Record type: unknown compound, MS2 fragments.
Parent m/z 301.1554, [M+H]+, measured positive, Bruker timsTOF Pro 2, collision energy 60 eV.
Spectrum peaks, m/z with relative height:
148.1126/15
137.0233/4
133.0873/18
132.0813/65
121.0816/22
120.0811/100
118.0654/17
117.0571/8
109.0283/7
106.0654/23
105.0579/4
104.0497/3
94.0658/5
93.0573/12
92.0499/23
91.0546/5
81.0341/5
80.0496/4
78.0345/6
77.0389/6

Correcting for [M+H]+, the parent compound comes out at 301.1554 - 1.0073 = 300.1481 Da.
Candidate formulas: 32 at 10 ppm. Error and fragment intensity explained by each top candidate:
C14H21FN2O4 -1.4 ppm, 89%
C17H20N2O3 +2.4 ppm, 89%
C12H21ClN6O +5.3 ppm, 89%
C11H21N6O2P +5.9 ppm, 89%
Equal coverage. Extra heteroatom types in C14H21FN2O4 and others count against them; C17H20N2O3 stands (+2.4 ppm, RDBE 9).
Diagnostic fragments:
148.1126 C10H14N+, loss of C7H7NO3
132.0813 C9H10N+, loss of C8H11NO3
120.0811 C8H10N+, loss of C9H11NO3
118.0654 C8H8N+, loss of C9H13NO3
117.0571 C8H7N+, loss of C9H14NO3
109.0283 C6H5O2+, loss of C11H16N2O
106.0654 C7H8N+, loss of C10H13NO3
93.0573 C6H7N+, loss of C11H14NO3
92.0499 C6H6N+, loss of C11H15NO3
Candidate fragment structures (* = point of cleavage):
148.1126 *CC(c1cccnc1)C(C)C
132.0813 *C(c1cccnc1)C(C)C
109.0283 *c1cc(O)cc(O)c1
106.0654 *CC(*)c1cccnc1
The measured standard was 3,5-dihydroxy-N-[3-methyl-2-(pyridin-3-yl)butyl]benzamide (C17H20N2O3), SMILES CC(C)C(CNC(=O)c1cc(O)cc(O)c1)c1cccnc1.
